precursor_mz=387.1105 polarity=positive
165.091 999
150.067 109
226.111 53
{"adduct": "[M+H]+", "neutral_mass": "386.1033", "candidate_formulas": "C20H19ClN2O4 (-0.3 ppm), C15H28Cl2N2OS2 (+3.1 ppm), C12H16FN8O4P (+4.2 ppm), C11H18ClF3N8S (+4.3 ppm); 81 CHNOPSFCl formulas within 5 ppm", "formula": "C20H19ClN2O4", "fragments": "165.091 C10H13O2+", "smiles": "COc1ccc(CCNC(=O)c2cc(-c3ccccc3Cl)on2)cc1OC", "instrument": "Orbitrap ID-X", "collision_energy": "NCE 30"}
